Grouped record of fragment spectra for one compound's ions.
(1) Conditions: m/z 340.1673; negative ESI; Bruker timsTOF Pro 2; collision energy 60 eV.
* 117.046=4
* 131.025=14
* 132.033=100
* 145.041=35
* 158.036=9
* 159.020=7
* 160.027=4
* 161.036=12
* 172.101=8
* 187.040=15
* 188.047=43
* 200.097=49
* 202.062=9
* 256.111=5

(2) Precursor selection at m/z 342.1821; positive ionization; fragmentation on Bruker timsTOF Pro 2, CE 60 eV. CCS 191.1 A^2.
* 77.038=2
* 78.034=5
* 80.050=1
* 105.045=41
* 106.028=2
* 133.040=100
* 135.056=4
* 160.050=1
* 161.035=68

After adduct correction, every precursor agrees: 341.1746 from 340.1673 as [M-H]-, 341.1748 from 342.1821 as [M+H]+.
{"formula": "C19H23N3O3", "fragments": "from the [M-H]- precursor, 200.097 C12H12N2O-; 188.047 C9H6N3O2-; 145.041 C8H5N2O-; 132.033 C7H4N2O-; 131.025 C7H3N2O-", "smiles": "O=C(c1ccc2c(c1)[nH]c(=O)n2C1CCCC1)N1CC(O)(C2CC2)C1"}
